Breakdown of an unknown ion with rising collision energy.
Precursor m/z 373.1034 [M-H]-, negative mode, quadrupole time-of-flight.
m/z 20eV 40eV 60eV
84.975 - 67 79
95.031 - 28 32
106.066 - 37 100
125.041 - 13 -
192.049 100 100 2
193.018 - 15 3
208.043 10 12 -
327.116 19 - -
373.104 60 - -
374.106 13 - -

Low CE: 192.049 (C10H10NOS-) most intense. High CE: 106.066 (C7H8N-) most intense.
1. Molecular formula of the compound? C19H19FN2O3S
2. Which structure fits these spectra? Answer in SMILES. COc1ccc(F)cc1C(=O)N1CSCC1C(=O)Nc1cccc(C)c1
